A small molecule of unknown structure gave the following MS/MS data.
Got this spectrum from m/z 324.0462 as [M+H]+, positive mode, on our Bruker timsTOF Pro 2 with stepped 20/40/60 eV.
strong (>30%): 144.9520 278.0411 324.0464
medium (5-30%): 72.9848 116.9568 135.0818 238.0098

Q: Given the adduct [M+H]+, what is the neutral mass? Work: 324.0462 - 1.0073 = 323.0389 Da.
formula_candidates=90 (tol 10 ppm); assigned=C15H14ClNO3S; error=+2.0 ppm; rdbe=9
Going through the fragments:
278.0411 C14H13ClNOS+, loss of formic acid (or H2O + CO) (CH2O2)
238.0098 C11H9ClNOS+, loss of C4H6O2
144.9520 C5H2ClOS+, loss of C10H13NO2
135.0818 C9H11O+, loss of C6H4ClNO2S
116.9568 C4H2ClS+, loss of C11H13NO3
Substructure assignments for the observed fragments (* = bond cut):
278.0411 *C(C)(C)c1ccc(NC(=O)c2ccc(Cl)s2)cc1
238.0098 *c1ccc(NC(=O)c2ccc(Cl)s2)cc1
144.9520 *C(=O)c1ccc(Cl)s1
116.9568 *c1ccc(Cl)s1
Everything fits CC(C)(C(=O)O)c1ccc(NC(=O)c2ccc(Cl)s2)cc1, a C15H14ClNO3S molecule.
